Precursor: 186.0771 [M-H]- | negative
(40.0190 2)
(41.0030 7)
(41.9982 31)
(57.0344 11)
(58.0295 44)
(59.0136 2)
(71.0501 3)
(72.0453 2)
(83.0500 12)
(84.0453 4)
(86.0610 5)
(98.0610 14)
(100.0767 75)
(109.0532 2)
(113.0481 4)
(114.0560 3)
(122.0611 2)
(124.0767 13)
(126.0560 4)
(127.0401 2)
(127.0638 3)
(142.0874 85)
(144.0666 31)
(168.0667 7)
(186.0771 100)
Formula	C8H13NO4
Fragments	144.0666 C6H10NO3-, 142.0874 C7H12NO2-, 124.0767 C7H10NO-, 100.0767 C5H10NO-, 98.0610 C5H8NO-, 83.0500 C5H7O-, 58.0295 C2H4NO-, 41.9982 CNO-
Neutral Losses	C2H2O (ketene) to 144.0666, CO2 (carbon dioxide) to 142.0874
Class	Keto acids and derivatives / Medium-chain keto acids and derivatives
Name	Alaremycin 2
Smiles	CC(=O)NC(C)C(=O)CCC(=O)O
Instrument	Orbitrap ID-X, MSn scans merged into one pseudo-MS2
Collision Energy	stepped or merged NCE 20/30/40/60
